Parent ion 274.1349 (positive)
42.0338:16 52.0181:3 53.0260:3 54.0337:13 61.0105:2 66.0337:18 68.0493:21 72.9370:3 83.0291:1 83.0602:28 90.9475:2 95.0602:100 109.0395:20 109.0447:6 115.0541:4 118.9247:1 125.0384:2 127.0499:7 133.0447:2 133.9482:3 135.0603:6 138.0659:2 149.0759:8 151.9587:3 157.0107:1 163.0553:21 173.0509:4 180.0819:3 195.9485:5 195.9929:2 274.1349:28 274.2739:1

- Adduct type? [M+H]+
- Possible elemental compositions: C15H16FN3O (-0.4 ppm), C7H18ClF2N7 (-1.5 ppm), C7H20FN5O3S (+2.0 ppm), C10H16F5N3 (+4.3 ppm), C12H17F2N3O2 (-4.6 ppm); 7 CHNOPSFCl formulas within 5 ppm
- Which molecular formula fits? C15H16FN3O
- Annotated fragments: 163.0553 C10H8FO+; 109.0395 C5H5N2O+; 95.0602 C5H7N2+; 83.0602 C4H7N2+; 68.0493 C4H6N+
- Key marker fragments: 109.0447 = fluorobenzyl
- Can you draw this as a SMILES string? Cc1[nH]ncc1CNC(=O)C1CC1c1ccc(F)cc1
- Instrument: Orbitrap ID-X, MSn scans merged into one pseudo-MS2
- Which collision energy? NCE 20/30/40/60 merged
